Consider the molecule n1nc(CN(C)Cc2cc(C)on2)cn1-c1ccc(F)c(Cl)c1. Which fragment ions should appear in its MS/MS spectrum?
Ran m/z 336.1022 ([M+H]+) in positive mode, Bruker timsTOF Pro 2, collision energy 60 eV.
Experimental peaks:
over 30%: 99.024 119.030 120.038 126.034 146.041 147.049
5 to 30%: 75.024 95.030 [C6H4F+] 96.037 [C6H5F+] 96.045 [C5H6NO+] 98.016 100.019 108.984 [C6H2Cl+] 121.036 128.991 [C6H3ClF+] 145.032 154.041 156.002 182.017 211.044
CCS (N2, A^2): 180.8
